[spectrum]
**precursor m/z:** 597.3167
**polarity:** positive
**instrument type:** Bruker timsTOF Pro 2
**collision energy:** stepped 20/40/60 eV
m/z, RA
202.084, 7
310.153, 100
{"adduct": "[2M+Na]+", "formula": "C16H21N3O2", "smiles": "CN(C(=O)C1CCCN(C(=O)C2CC2)C1)c1ccccn1"}
